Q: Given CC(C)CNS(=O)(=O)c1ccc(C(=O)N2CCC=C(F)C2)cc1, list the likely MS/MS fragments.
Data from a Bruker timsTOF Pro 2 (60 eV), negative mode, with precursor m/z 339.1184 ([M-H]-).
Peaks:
220.076   333, 204.083   1000 "C12H11FNO-", 148.040   187, 147.055   89, 132.042   77, 92.027   66 "C6H4O-", 64.971   65 "HO2S-", 63.962   65 "O2S-"
